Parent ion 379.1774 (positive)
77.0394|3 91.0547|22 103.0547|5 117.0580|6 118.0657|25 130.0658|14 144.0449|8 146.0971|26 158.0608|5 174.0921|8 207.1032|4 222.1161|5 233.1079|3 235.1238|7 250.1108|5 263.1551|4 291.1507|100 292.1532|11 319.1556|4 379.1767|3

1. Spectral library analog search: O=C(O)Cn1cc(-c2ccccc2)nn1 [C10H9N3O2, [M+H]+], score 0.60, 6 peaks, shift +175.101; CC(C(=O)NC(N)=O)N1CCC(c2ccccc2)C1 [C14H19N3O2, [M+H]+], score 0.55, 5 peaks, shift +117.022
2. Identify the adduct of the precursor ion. [M+H]+
3. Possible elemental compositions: C15H28Cl2N6O (-0.1 ppm), C20H30Cl2F2 (+2.3 ppm), C21H22N4O3 (+2.5 ppm), C12H27N8O2PS (-3.7 ppm), C14H30F3N2O2PS (-4.4 ppm); 85 CHNOPSFCl formulas within 10 ppm
4. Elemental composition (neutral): C21H22N4O3
5. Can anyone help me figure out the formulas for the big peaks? 174.0921 C11H12NO+; 158.0608 C10H8NO+; 146.0971 C10H12N+; 144.0449 C9H6NO+; 130.0658 C9H8N+; 118.0657 C8H8N+; 117.0580 C8H7N+; 91.0547 C7H7+
6. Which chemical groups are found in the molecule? ester, amide, methoxy, benzene ring
7. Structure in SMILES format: CCC(C(=O)OC)N(C(=O)c1cn(-c2cccc(C)c2)nn1)c1ccccc1
8. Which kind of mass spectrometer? Bruker timsTOF Pro 2
9. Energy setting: 20/40/60 eV combined
10. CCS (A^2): 192.8
